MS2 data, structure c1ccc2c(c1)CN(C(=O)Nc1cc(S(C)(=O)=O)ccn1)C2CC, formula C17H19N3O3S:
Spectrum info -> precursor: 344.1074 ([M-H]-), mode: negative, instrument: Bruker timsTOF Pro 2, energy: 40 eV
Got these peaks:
s (over 30%): m/z 171.023 [C6H7N2O2S-], 182.990, 237.139
m (5 to 30%): m/z 133.041 [C7H5N2O-], 158.076
Collision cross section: 198.8
